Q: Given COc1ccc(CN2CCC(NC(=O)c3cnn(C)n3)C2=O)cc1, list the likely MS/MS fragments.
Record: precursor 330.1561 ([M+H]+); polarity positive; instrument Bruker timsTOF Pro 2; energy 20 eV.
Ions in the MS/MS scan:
≤ 5 %: m/z 330.157
5–30 %: m/z 194.104,222.099
> 30 %: m/z 121.065
